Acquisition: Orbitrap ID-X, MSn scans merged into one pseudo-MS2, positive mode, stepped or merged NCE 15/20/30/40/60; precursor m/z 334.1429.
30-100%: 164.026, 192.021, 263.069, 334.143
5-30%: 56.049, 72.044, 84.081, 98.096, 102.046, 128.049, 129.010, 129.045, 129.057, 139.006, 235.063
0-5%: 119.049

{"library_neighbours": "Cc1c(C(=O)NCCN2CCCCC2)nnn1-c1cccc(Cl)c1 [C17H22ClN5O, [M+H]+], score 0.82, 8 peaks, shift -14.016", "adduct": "[M+H]+", "neutral_mass": "333.1356", "formula": "C16H20ClN5O", "fragments": "263.069 C12H12ClN4O+, 98.096 C6H12N+, 56.049 C3H6N+", "rdbe": "9", "groups": "amide; tertiary amine; benzene ring; pyrrolidine; aryl chloride", "smiles": "Cc1c(C(=O)NCCN2CCCC2)nnn1-c1cccc(Cl)c1"}
